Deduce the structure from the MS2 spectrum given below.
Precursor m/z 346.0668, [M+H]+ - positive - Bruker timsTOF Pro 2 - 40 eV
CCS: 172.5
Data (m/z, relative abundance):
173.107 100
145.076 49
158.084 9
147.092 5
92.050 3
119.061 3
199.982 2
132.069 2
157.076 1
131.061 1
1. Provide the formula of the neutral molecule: C15H16BrN5
2. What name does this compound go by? 5-bromo-N-[1-(1-ethyl-1H-1,3-benzodiazol-2-yl)ethyl]pyrimidin-2-amine
3. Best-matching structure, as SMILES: CCn1c(C(C)Nc2ncc(Br)cn2)nc2ccccc21
